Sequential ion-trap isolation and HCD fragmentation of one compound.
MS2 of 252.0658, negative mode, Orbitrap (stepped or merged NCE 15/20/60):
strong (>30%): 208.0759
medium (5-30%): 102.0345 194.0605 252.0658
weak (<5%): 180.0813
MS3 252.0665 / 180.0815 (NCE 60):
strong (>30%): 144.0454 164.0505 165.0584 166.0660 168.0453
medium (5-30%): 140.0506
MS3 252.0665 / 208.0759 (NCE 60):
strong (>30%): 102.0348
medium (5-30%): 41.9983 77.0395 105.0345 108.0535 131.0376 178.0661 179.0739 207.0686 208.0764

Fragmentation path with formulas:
C15H10NO3-, minus C2O3 gives C13H10N-
C15H10NO3-, minus CO2 gives C14H10NO-
1. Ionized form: [M-H]-
2. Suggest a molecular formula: C15H11NO3
3. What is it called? Cridanimod
4. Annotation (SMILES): O=C(O)Cn1c2ccccc2c(=O)c2ccccc21
